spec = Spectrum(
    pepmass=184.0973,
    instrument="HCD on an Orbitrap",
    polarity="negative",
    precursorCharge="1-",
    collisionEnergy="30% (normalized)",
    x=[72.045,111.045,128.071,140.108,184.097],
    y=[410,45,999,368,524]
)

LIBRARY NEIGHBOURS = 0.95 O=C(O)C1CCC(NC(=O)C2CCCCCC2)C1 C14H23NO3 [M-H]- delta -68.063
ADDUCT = [M-H]-
FORMULA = C9H15NO3
SMILES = CCC(=O)NC1CCC(C(=O)O)C1
